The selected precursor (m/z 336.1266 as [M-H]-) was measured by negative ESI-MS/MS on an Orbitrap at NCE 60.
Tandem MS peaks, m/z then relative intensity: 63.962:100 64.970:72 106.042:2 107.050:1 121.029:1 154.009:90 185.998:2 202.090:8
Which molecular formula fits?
C17H23NO4S
Connectivity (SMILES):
O=C(O)Cc1cccc(S(=O)(=O)N2CCC(C3CCCC3)C2)c1
